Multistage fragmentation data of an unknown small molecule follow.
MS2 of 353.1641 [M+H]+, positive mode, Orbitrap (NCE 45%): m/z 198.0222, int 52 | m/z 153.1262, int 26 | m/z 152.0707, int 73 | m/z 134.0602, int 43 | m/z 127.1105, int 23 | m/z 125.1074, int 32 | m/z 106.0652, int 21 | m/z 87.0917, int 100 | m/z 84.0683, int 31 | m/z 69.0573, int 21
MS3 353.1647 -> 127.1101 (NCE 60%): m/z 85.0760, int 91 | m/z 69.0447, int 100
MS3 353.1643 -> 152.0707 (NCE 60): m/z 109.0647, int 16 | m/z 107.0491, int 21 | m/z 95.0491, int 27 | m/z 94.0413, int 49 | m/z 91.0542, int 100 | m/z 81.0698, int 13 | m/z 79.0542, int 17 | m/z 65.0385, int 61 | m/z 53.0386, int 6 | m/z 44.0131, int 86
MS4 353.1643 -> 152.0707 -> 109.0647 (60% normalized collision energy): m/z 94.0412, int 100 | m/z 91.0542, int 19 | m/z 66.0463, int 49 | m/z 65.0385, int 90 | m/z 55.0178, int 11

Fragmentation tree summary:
C16H25N4O3S+ -(C10H12NO3S)-> C6H13N3+
{"formula": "C16H24N4O3S", "smiles": "Cc1ccc(S(=O)(=O)N2CCC(N3CCNCC3)C2)cc1C(N)=O"}
